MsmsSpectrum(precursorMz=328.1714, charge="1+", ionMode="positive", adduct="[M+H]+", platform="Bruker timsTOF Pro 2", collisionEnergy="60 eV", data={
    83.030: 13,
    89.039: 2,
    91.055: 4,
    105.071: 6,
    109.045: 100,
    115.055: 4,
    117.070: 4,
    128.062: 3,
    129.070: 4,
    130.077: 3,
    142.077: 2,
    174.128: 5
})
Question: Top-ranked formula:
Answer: C20H22FNO2
Question: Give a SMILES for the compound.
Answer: O=C(Cc1ccccc1F)N1CCC(c2ccccc2CO)CC1
Question: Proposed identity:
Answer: 2-(2-fluorophenyl)-1-{4-[2-(hydroxymethyl)phenyl]piperidin-1-yl}ethan-1-one
